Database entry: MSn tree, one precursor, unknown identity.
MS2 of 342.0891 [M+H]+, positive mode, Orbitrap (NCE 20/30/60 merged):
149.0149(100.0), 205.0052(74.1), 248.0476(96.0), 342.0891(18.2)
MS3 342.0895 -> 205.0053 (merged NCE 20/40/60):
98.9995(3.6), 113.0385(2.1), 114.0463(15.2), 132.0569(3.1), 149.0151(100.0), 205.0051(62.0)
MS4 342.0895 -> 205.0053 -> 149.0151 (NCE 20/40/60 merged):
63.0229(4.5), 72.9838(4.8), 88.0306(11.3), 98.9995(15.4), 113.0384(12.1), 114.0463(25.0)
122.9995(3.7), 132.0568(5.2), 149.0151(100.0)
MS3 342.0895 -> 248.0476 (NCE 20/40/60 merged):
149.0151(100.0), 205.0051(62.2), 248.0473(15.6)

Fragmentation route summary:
C19H17ClNO3+ -(C8H11NO)-> C11H6ClO2+ -(C2O2)-> C9H6Cl+
C19H17ClNO3+ -(C6H6O)-> C13H11ClNO2+
FORMULA: C19H16ClNO3
SMILES: O=C(NCCOc1ccccc1)c1ccc(-c2ccc(Cl)cc2)o1
NAME: 5-(4-chlorophenyl)-N-(2-phenoxyethyl)furan-2-carboxamide
